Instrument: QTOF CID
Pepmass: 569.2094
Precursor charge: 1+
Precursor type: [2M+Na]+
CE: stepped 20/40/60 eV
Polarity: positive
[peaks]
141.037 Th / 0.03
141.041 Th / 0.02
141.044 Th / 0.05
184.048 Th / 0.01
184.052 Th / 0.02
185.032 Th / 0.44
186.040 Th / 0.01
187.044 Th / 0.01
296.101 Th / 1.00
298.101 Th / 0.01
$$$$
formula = C14H15N3O3
smiles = O=C(NC1(C(=O)O)CCCC1)c1cn2ccccc2n1
